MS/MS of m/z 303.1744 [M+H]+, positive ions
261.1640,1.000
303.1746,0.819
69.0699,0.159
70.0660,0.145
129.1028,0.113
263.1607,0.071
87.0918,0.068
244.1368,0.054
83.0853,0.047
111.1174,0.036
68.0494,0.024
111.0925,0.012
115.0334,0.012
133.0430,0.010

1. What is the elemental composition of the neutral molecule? C14H26N2O3S
2. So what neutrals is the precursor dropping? C2H2O (ketene) to 261.1640
3. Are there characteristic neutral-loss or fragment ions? 70.0660 = pyrrolinium (proline/pyrrolidine immonium)
4. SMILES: C1(NC(C)=O)CCN(S(=O)(=O)CCC2CCCCC2)C1
5. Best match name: N-[1-(2-cyclohexylethanesulfonyl)pyrrolidin-3-yl]acetamide
6. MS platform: Bruker timsTOF Pro 2
7. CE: stepped 20/40/60 eV
8. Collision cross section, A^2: 175.2
